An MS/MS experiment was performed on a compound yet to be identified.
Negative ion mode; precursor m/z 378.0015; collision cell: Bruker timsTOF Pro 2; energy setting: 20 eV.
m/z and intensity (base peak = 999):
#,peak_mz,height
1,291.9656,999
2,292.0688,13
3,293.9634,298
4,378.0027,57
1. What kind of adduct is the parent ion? [M-H]-
2. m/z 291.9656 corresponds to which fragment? C9H11BrNO3S-
3. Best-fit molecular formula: C13H18BrNO5S
4. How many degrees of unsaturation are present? 5
5. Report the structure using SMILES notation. CCN(CC(C)C(=O)O)S(=O)(=O)c1ccc(Br)c(OC)c1
